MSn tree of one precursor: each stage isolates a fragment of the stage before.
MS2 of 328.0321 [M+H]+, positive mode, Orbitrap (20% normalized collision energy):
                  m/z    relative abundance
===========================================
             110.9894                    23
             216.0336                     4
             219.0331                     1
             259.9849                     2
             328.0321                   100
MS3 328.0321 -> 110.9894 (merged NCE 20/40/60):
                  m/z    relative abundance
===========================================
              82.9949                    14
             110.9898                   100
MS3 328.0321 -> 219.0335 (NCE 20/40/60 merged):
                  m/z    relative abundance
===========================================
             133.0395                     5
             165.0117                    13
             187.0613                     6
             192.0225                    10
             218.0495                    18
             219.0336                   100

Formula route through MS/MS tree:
C14H10N5OS2+ -(C9H7N5S)-> C5H3OS+
Formula	C14H9N5OS2
Name	N-[4-([1,2,4]triazolo[3,4-b][1,3,4]thiadiazol-6-yl)phenyl]thiophene-2-carboxamide
Smiles	n12cnnc1sc(-c1ccc(NC(=O)c3cccs3)cc1)n2
